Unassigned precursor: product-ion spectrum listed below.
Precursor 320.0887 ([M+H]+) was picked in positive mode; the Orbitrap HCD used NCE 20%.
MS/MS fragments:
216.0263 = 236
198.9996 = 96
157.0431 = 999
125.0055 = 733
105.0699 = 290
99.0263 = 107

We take [M+H]+, so the intact neutral weighs 320.0887 - 1.0073 = 319.0814 Da.
5 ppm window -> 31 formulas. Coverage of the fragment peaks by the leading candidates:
C15H17N3OS2 +0.4 ppm, 100%
C14H19ClFNO2S +1.6 ppm, 100%
C13H19FNO3PS +2.2 ppm, 100%
C12H18FN3O2S2 -3.2 ppm, 100%
Rather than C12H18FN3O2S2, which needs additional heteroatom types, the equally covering C15H17N3OS2 is selected (+0.4 ppm, RDBE 9).
Fragment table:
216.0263 C7H10N3OS2+, loss of C8H8
198.9996 C7H7N2OS2+, loss of C8H11N
157.0431 C6H9N2OS+, loss of C9H9NS
125.0055 C6H5OS+, loss of C9H13N3S
105.0699 C8H9+, loss of C7H9N3OS2
99.0263 C5H7S+, loss of C10H11N3OS
Matched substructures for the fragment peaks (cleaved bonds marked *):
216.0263 *NC(=S)NNC(=O)c1csc(C)c1
198.9996 *C(=S)NNC(=O)c1csc(C)c1
157.0431 *NNC(=O)c1csc(C)c1
125.0055 *C(=O)c1csc(C)c1
Here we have 2-[(5-methyl-3-thienyl)carbonyl]-N-(1-phenylethyl)hydrazinecarbothioamide, C15H17N3OS2, whose SMILES is Cc1cc(C(=O)NNC(=S)NC(C)c2ccccc2)cs1.
